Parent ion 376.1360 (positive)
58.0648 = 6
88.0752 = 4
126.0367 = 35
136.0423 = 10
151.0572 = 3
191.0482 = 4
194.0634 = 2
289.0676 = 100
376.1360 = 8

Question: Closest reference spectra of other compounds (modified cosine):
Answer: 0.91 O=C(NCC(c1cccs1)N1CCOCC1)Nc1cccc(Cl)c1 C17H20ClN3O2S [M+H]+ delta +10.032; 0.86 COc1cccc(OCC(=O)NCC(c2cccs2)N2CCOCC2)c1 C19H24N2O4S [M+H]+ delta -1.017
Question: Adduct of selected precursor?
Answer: [M+H]+
Question: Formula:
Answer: C15H25N3O4S2
Question: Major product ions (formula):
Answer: 289.0676 C11H17N2O3S2+; 136.0423 C4H10NO2S+; 126.0367 C6H8NS+
Question: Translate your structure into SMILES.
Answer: CC(C)(NS(C)(=O)=O)C(=O)NCC(c1cccs1)N1CCOCC1
Question: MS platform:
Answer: Orbitrap ID-X
Question: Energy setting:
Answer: NCE 20
